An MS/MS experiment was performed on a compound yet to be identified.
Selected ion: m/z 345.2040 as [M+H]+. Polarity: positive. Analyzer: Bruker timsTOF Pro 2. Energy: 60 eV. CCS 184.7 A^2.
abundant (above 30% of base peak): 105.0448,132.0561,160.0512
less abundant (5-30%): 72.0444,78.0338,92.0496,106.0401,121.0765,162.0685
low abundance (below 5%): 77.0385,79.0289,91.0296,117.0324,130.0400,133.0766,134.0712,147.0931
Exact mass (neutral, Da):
344.1961
Proposed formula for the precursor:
C17H25N6O2+
Fragment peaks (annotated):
162.0685 C8H8N3O+; 160.0512 C8H6N3O+; 132.0561 C7H6N3+; 121.0765 C7H9N2+; 92.0496 C6H6N+; 78.0338 C5H4N+; 72.0444 C3H6NO+
Neutral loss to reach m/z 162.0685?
C9H17N3O
Chemical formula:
C17H24N6O2
Anyone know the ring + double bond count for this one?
9
Which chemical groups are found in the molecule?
amide; urea; pyridine; piperazine; pyrazole
Suggested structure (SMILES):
Cc1[nH]nc2ncc(C(=O)N3CCN(C(=O)N(C)C)CC3(C)C)cc12
